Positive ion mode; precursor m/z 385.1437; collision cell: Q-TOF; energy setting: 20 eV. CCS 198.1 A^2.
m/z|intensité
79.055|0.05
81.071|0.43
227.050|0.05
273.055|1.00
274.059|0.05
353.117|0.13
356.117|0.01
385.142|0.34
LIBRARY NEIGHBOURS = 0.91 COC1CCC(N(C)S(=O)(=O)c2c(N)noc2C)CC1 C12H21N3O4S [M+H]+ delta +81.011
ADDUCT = [M+H]+
FORMULA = C17H24N2O6S
FRAGMENTS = 353.117 C16H21N2O5S+, 273.055 C10H13N2O5S+, 81.071 C6H9+, 79.055 C6H7+
SMILES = COC1CCC(N(C)C(=O)CNS(=O)(=O)c2ccc(C(=O)O)cc2)CC1
